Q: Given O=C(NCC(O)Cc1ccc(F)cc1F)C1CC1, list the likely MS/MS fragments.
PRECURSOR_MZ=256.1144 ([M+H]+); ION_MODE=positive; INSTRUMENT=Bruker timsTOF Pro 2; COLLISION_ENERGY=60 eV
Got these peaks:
strong (>30%): 127.036
medium (5-30%): 101.020 107.030 133.045 151.036
Collision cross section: 153.5
